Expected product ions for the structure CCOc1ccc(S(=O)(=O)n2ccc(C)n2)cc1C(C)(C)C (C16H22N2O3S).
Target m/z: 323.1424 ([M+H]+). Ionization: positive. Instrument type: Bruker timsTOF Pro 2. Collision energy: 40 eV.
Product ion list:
197.064 23
182.040 100
179.053 9
177.092 11
164.030 12
154.009 9
151.058 18
149.097 54
148.089 40
147.081 5
139.022 18
135.045 7
133.066 25
121.066 48
120.094 12
119.086 10
117.071 6
111.027 10
105.071 21
91.056 9
